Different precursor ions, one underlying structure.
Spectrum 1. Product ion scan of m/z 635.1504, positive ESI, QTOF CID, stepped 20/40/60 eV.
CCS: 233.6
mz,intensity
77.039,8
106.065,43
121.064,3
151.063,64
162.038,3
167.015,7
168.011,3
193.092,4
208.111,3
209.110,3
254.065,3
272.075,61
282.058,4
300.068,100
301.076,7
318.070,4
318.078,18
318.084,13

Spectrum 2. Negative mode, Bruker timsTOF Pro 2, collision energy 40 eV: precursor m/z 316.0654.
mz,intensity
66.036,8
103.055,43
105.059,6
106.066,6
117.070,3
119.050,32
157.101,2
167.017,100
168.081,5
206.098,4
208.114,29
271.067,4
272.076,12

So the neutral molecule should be 317.0716 from 635.1504 as [2M+H]+, 317.0727 from 316.0654 as [M-H]-.
Neutral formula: C16H15NO4S
What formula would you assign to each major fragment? from the [2M+H]+ precursor, 318.078 C16H16NO4S+, 300.068 C16H14NO3S+, 272.075 C15H14NO2S+, 106.065 C7H8N+, 77.039 C6H5+
Predicted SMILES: C=Cc1ccc(S(=O)(=O)Nc2cccc(CC(=O)O)c2)cc1
